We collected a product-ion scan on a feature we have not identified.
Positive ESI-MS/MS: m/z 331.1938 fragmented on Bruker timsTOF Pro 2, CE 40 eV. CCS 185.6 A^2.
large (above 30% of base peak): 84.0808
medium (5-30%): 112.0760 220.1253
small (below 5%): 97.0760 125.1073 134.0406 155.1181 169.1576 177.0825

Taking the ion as [M+H]+, the neutral mass is 331.1938 - 1.0073 = 330.1865 Da.
Formula: C18H23FN4O, +2.8 ppm, RDBE 9 (one of 28 candidates at 10 ppm).
Assigned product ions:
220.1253 C12H15FN3+, loss of C6H9NO
134.0406 C8H5FN+, loss of C10H19N3O
112.0760 C6H10NO+, loss of C12H14FN3
84.0808 C5H10N+, loss of C13H14FN3O
Bond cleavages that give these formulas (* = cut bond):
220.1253 *N1CCN(Cc2ccc(C#N)c(F)c2)CC1
134.0406 *Cc1ccc(C#N)c(F)c1
112.0760 *C1CCCCNC1=O
Identified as N#Cc1ccc(CN2CCN(C3CCCCNC3=O)CC2)cc1F (molecular formula C18H23FN4O).
